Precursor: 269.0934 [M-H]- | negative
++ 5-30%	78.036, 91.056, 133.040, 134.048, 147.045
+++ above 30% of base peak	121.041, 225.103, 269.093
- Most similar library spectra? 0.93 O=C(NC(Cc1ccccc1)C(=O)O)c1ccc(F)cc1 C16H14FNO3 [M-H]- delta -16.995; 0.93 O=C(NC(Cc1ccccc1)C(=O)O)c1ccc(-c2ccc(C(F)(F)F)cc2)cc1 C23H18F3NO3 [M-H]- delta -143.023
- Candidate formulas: C15H14N2O3 (+0.9 ppm), C12H15FN2O4 (-3.4 ppm), C11H18F3O2P (+3.8 ppm), C10H15ClN6O (+4.0 ppm), C10H14F4N2O2 (+5.7 ppm); 29 CHNOPSFCl formulas within 10 ppm
- MolecularFormula: C15H14N2O3
- Precursor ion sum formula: C15H13N2O3-
- Which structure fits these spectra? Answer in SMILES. O=C(NC(Cc1ccccc1)C(=O)O)c1cccnc1
- MS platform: Bruker timsTOF Pro 2
- Energy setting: 20 eV
- CCS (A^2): 163.3
